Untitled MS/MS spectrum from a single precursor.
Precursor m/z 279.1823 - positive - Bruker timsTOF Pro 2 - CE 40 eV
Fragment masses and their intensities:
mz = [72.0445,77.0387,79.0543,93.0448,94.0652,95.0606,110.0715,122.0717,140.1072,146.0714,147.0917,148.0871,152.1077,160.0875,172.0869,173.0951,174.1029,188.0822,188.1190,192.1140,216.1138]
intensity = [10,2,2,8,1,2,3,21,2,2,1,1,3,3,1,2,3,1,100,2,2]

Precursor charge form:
[M+H]+
Give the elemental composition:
C14H22N4O2
Any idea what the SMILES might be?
Cc1nccnc1N1CCCC(O)(CC(=O)N(C)C)C1
Compound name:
2-[3-hydroxy-1-(3-methylpyrazin-2-yl)piperidin-3-yl]-N,N-dimethylacetamide
